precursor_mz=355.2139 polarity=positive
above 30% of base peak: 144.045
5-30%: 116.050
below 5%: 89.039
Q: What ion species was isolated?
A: [M+H]+
Q: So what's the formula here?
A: C20H26N4O2
Q: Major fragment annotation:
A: 144.045 C9H6NO+; 116.050 C8H6N+
Q: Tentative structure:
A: O=C(NC1CCCCC1)N1CCN(C(=O)c2ccc3[nH]ccc3c2)CC1
Q: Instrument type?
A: Bruker timsTOF Pro 2
Q: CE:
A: 40 eV
Q: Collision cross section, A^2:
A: 190.9
